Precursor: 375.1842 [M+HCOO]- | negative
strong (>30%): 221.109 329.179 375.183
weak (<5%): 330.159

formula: C18H23FN4O
fragments: 329.179 C18H22FN4O-, 221.109 C12H14FN2O-
smiles: Cn1nccc1CCNC(=O)NCC1(c2ccc(F)cc2)CCC1
instrument: Bruker timsTOF Pro 2
collision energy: 20 eV
ccs: 192.2
